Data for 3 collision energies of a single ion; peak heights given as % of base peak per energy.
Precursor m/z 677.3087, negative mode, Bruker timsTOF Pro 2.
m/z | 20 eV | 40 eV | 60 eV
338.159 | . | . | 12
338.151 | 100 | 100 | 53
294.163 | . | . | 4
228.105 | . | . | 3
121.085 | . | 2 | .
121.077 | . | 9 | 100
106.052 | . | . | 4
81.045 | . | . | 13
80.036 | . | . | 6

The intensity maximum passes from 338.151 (C19H20N3O3-) at low energy to 121.077 (C7H9N2-) at high energy.
Precursor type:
[2M-H]-
Formula:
C19H21N3O3
What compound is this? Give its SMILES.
Cn1ccnc1C1C(C(=O)O)CC(=O)N1CC1(c2ccccc2)CC1
